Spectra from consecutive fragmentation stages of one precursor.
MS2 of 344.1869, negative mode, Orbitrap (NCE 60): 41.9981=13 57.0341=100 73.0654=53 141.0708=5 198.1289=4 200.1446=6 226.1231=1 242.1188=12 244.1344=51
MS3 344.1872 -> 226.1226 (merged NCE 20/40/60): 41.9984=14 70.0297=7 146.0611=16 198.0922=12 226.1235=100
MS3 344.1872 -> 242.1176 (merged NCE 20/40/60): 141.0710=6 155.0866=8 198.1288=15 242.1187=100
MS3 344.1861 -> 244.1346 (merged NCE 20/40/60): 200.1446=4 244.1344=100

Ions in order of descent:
C20H26NO4- -(C5H10O3)-> C15H16NO-
C20H26NO4- -(C5H10O2)-> C15H16NO2-
C20H26NO4- -(C5H8O2)-> C15H18NO2-
Ionization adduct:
[M-H]-
Suggest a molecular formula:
C20H27NO4
Deduced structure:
CC(C)(C)OC(=O)N1CCC2(CC1)CC(CC(=O)O)c1ccccc12
